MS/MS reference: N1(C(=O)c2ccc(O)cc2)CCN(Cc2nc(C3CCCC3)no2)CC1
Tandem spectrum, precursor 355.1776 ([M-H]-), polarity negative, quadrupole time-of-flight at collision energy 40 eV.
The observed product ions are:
**Intermediate** 120.0206
**Dominant** 217.0998 / 189.0674 / 160.0401
CCS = 214.3
